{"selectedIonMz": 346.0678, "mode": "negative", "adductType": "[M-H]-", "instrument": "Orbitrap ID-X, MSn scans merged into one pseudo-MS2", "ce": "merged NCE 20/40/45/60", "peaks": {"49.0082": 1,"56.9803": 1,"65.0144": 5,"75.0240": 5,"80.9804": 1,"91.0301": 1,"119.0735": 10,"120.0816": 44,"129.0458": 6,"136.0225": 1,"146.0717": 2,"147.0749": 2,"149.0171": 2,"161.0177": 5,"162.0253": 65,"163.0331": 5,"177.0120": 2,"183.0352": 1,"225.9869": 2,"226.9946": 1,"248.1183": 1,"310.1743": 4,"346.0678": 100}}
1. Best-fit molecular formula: C16H17N3O2S2
2. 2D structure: CCc1ccc(NS(=O)(=O)c2cc(-c3ccn[nH]3)sc2C)cc1
